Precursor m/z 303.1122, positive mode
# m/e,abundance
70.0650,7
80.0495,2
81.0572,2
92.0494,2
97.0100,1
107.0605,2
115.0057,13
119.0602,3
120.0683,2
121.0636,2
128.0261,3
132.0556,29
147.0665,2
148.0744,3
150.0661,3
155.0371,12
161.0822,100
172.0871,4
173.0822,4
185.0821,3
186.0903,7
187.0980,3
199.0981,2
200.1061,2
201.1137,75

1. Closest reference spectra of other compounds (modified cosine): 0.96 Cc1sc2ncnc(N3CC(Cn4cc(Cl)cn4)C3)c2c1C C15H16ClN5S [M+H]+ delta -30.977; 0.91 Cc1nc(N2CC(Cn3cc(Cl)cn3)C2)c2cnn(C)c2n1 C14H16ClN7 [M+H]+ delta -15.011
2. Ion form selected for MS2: [M+H]+
3. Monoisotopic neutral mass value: 302.1047
4. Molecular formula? C14H15ClN6
5. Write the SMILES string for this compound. Cn1ccc2c(N3CC(Cn4cc(Cl)cn4)C3)ncnc21
6. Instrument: Orbitrap ID-X
7. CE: 60% (normalized)
